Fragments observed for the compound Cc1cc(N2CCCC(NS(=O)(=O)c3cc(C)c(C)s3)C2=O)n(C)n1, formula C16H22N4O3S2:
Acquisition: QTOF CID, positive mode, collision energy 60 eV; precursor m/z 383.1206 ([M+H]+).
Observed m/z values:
High (> 30 %): 124.0874 [C6H10N3+]. Mid (5–30 %): 123.0921 [C7H11N2+] 110.0715 [C5H8N3+] 113.0714 [C5H9N2O+] 127.0215 164.1186 [C9H14N3+] 138.0667 [C6H8N3O+] 95.0607 [C5H7N2+] 136.0875 [C7H10N3+] 122.0718 [C6H8N3+] 179.1299 [C9H15N4+] 96.0684 [C5H8N2+] 99.0265 [C5H7S+] 109.0761 [C6H9N2+] 111.0827 97.0761 [C5H9N2+] 83.0605 [C4H7N2+]. Low (≤ 5 %): 80.0497 [C5H6N+] 112.0869 [C5H10N3+] 111.0263 [C6H7S+].
Collision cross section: 191.8
